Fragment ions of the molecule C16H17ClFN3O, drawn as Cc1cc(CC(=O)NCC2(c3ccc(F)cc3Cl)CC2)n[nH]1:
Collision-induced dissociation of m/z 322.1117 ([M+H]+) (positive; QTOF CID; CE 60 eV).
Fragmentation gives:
95.0609; 999 (C5H7N2+)
99.0234; 80
107.0294; 58 (C7H4F+)
108.0369; 34 (C7H5F+)
115.0546; 52 (C9H7+)
119.0296; 90 (C8H4F+)
120.0372; 257 (C8H5F+)
123.0557; 54 (C6H7N2O+)
127.0546; 150 (C10H7+)
128.0618; 110
133.0452; 352 (C9H6F+)
135.0001; 110 (C8H4Cl+)
143.0061; 692 (C7H5ClF+)
146.0529; 195 (C10H7F+)
147.0607; 605 (C10H8F+)
155.0062; 202 (C8H5ClF+)
Ion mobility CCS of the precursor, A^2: 172.9
